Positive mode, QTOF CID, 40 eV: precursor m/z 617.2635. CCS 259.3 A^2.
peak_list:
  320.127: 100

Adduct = [2M+Na]+
Formula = C18H19NO3
Fragments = 320.127 C18H19NNaO3+
